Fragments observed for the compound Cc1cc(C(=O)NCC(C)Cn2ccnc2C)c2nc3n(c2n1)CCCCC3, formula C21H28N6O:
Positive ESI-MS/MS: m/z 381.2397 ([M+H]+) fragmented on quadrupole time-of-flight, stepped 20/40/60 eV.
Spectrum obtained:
# DOMINANT
200.119	227.130	228.114	299.187	381.241
# INTERMEDIATE
172.075	257.140
# MINOR
171.067	185.083	246.125	281.178
